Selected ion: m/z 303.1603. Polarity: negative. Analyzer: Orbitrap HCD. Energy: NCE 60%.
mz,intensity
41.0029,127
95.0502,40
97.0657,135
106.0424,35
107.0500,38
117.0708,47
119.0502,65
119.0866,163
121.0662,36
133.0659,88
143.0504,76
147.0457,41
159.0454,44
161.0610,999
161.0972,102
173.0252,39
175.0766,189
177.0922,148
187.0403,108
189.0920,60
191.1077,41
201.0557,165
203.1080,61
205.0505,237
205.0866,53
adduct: [M-H]-
neutral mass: 304.1675
formula: C18H24O4
precursor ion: C18H23O4-
class: Benzoic acids and derivatives
np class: Shikimates and Phenylpropanoids > Coumarins > Isocoumarins
name: (R)-7-butyl-6,8-dihydroxy-3-[(3E)-pent-3-en-1-yl]-3,4-dihydroisochromen-1-one
smiles: CC=CCCC1Cc2cc(O)c(CCCC)c(O)c2C(=O)O1
reported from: Crassocephalum crepidioides
